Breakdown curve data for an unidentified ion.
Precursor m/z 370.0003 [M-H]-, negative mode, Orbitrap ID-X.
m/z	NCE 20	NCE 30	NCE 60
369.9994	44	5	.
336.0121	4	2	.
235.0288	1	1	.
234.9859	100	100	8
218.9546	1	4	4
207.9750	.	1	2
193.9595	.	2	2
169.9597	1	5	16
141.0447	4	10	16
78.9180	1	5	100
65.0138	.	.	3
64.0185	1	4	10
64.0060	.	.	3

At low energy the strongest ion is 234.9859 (C10H8BrN2-), but at high energy 78.9180 (Br-) outgrows it.
1. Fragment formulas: 234.9859 C10H8BrN2-, 78.9180 Br-, 64.0185 C4H2N-
2. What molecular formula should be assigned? C17H14BrN3S
3. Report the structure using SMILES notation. Cc1c(C(=S)Nc2ccccc2)cnn1-c1ccc(Br)cc1
